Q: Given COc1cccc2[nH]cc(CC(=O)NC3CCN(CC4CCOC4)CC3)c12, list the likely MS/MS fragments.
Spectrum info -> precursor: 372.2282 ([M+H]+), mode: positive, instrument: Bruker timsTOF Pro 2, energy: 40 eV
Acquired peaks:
mass = 160.0765,98.0972,130.0664,271.1450,185.1660,372.2283,168.1392,132.0819,188.0718,211.1450
intensity = 1.000,0.547,0.125,0.093,0.088,0.086,0.072,0.061,0.043,0.024
Ion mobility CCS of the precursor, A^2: 189.4
